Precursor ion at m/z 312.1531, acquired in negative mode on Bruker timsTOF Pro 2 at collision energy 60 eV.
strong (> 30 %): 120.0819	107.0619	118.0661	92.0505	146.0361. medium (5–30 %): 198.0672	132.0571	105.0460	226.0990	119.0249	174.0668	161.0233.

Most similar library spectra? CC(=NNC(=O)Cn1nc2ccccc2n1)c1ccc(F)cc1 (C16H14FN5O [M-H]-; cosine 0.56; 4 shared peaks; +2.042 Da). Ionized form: [M-H]-. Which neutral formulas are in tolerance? C15H21F2N3O2 (+0.6 ppm), C16H25FNO2P (-1.0 ppm), C14H26ClF2NO2 (-5.2 ppm), C21H19N3 (+7.9 ppm), C9H24ClN7O3 (-8.1 ppm); 27 CHNOPSFCl formulas within 10 ppm. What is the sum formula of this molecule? C15H21F2N3O2. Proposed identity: N-[2,2-difluoro-2-(1-hydroxycyclohexyl)ethyl]-1H,4H,5H,6H-cyclopenta[c]pyrazole-3-carboxamide. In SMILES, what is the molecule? O=C(NCC(F)(F)C1(O)CCCCC1)c1n[nH]c2c1CCC2.
